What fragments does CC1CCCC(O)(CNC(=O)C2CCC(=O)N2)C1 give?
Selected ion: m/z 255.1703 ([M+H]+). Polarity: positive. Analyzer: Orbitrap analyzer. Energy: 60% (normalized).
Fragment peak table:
high: [67.0538 [C5H7+] 84.0440 [C4H6NO+] 109.1008 [C8H13+]]
mid: [41.0384 [C3H5+] 55.0540 [C4H7+] 56.0492 [C3H6N+] 81.0694 [C6H9+]]
low: [43.0540 [C3H7+] 79.0538 [C6H7+] 107.0851 [C8H11+] 126.1272 [C8H16N+]]
